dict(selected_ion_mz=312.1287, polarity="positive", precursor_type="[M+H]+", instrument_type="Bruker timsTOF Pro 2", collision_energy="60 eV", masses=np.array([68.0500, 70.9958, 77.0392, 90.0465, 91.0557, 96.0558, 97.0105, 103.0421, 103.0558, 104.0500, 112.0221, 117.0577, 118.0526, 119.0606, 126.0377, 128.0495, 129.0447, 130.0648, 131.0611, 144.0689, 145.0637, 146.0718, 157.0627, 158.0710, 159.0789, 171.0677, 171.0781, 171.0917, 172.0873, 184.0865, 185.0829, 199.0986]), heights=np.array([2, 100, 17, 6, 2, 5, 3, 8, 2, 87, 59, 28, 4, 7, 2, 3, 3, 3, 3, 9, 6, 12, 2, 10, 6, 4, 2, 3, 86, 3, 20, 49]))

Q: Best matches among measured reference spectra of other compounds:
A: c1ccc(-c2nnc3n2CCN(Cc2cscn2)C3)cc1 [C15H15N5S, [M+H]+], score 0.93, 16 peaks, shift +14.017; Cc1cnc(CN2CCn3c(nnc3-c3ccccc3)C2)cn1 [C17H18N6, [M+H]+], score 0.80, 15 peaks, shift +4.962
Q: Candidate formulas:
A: C13H18FN5OS (-0.6 ppm), C14H24Cl2FNO (-1.5 ppm), C16H17N5S (+3.1 ppm), C18H18ClN3 (+8.0 ppm), C8H16ClF2N9 (+9.3 ppm); 33 CHNOPSFCl formulas within 10 ppm
Q: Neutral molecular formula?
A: C16H17N5S
Q: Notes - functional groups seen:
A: tertiary amine, benzene ring, thiazole
Q: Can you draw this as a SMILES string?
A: Cc1nc(CN2CCn3c(nnc3-c3ccccc3)C2)cs1
